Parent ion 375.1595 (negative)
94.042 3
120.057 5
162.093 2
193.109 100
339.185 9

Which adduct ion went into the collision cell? [M+Cl]-. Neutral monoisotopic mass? 340.1899. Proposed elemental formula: C19H24N4O2. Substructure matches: amide; benzene ring; pyrimidine. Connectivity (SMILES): Cc1ccccc1CCC(=O)NC1CCOCC1Nc1ccncn1. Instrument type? Bruker timsTOF Pro 2. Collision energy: 40 eV. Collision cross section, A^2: 190.1.
